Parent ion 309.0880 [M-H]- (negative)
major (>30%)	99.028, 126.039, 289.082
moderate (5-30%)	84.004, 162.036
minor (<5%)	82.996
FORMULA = C15H16F2N2OS
FRAGMENTS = 289.082 C15H14FN2OS-, 162.036 C9H5FNO-, 126.039 C6H8NS-
NEUTRAL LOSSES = FH (hydrogen fluoride) to 289.082
SMILES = CC(C)c1ncsc1C(=O)NC(CF)c1ccc(F)cc1
NAME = N-[2-fluoro-1-(4-fluorophenyl)ethyl]-4-(propan-2-yl)-1,3-thiazole-5-carboxamide
INSTRUMENT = Bruker timsTOF Pro 2
COLLISION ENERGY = stepped 20/40/60 eV
CCS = 171.5
